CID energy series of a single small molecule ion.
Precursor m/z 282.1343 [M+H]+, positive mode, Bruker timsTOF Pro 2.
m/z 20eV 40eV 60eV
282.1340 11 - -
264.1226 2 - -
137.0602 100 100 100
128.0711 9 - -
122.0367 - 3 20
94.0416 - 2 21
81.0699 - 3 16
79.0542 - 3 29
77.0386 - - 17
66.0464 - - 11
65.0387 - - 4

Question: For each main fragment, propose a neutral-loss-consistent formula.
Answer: 137.0602 C8H9O2+, 122.0367 C7H6O2+, 94.0416 C6H6O+, 81.0699 C6H9+, 79.0542 C6H7+, 77.0386 C6H5+, 66.0464 C5H6+
Question: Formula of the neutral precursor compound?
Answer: C14H19NO5
Question: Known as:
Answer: 2-[4-(5-ethyl-3-methylfuran-2-carbonyl)morpholin-2-yl]acetic acid
Question: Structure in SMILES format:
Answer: CCc1cc(C)c(C(=O)N2CCOC(CC(=O)O)C2)o1
